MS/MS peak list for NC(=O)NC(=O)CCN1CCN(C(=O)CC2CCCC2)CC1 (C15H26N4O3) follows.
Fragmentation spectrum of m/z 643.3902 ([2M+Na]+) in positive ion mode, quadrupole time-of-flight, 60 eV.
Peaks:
Product m/z | abundance | annotation
:--- | :--- | :---
209.166 | 24 | C12H21N2O+
217.132 | 19 | C13H17N2O+
218.131 | 3 | C12H16N3O+
231.146 | 6 | 
245.164 | 3 | 
316.163 | 100 | C15H23N3NaO3+
Collision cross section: 249.9
